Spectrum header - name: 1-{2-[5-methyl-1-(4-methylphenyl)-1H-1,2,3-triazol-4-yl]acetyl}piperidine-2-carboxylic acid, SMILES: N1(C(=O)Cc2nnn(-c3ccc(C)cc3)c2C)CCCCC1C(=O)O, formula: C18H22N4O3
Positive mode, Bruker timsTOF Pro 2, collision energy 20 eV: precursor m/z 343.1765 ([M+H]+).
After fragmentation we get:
intense: 158.097,297.171 [C17H21N4O+],343.177 [C18H23N4O3+]
moderate: 84.082 [C5H10N+],128.071 [C6H10NO2+],130.087 [C6H12NO2+],132.082,160.113,186.092,232.109,315.171,325.167 [C18H21N4O2+]
faint: 188.108,214.098 [C12H12N3O+],269.166
Ion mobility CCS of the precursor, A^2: 186.8
